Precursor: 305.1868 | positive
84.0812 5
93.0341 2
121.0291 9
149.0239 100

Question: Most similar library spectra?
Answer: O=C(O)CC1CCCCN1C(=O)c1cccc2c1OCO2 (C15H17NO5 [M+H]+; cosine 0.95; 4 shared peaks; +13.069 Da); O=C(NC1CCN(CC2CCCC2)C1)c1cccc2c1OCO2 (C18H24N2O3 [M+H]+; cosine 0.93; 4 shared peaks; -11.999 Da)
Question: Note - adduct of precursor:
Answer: [M+H]+
Question: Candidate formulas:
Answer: C14H25FN2O4 (-1.0 ppm), C15H29O4P (-2.7 ppm), C17H24N2O3 (+2.7 ppm), C16H29ClO3 (-3.3 ppm); 16 CHNOPSFCl formulas within 10 ppm
Question: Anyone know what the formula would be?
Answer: C17H24N2O3
Question: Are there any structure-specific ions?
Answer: 84.0812 = tetrahydropyridinium (piperidine type)
Question: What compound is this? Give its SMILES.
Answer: C1Oc2cccc(C(=O)NC3CCN(C(C)(C)C)CC3)c2O1
Question: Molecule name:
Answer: N-(1-tert-butylpiperidin-4-yl)-1,3-dioxaindane-4-carboxamide
Question: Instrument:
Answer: Bruker timsTOF Pro 2
Question: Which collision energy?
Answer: 60 eV
Question: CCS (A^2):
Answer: 172.5
